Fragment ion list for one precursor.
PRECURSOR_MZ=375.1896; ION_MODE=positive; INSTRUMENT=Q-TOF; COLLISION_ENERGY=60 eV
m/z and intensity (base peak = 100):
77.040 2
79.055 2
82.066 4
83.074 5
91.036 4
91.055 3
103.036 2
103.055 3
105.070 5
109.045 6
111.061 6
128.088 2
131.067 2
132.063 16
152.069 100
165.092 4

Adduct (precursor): [M+H]+. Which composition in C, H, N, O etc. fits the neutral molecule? C18H25F3N2O3. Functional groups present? methoxy; urea; benzene ring; pyrrolidine; trifluoromethyl. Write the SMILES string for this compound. FC(F)(F)C1CCN(C(=O)NCCc2ccc(OC)cc2OC)C1(C)C. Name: N-[2-(2,4-dimethoxyphenyl)ethyl]-2,2-dimethyl-3-(trifluoromethyl)pyrrolidine-1-carboxamide.
